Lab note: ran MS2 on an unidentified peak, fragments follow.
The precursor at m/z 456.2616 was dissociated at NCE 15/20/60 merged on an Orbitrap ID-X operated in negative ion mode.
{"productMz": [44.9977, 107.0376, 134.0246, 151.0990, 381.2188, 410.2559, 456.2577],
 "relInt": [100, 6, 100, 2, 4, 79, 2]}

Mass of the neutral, [M+HCOO]- basis: 456.2616 - 44.9982 = 411.2634 Da
formula_candidates=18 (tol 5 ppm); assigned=C23H33N5O2; error=-0.1 ppm; rdbe=10
Reading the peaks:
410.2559 C23H32N5O2-, loss of formic acid from the adduct (CH2O2)
134.0246 C7H4NO2-, loss of C17H30N4O2
107.0376 C6H5NO-, loss of C18H29N4O3
Compound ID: N-(4-ethoxyphenyl)-3-{1-[6-(propylamino)pyrimidin-4-yl]piperidin-4-yl}propanamide; molecular formula C23H33N5O2; SMILES CCCNc1cc(N2CCC(CCC(=O)Nc3ccc(OCC)cc3)CC2)ncn1
